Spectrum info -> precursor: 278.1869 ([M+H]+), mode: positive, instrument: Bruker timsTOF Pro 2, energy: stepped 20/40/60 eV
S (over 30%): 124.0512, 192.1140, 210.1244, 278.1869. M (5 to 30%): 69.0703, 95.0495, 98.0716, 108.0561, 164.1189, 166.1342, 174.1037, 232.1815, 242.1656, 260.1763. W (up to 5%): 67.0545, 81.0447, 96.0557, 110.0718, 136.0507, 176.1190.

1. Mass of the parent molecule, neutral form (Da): 277.1790
2. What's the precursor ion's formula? C15H24N3O2+
3. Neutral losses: H2O (water) to 260.1763
4. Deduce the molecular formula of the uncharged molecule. C15H23N3O2
5. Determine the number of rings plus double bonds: 6
6. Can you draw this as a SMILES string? Cc1cc(NC(=O)C2(O)CCCC2)nn1C(C)C1CC1
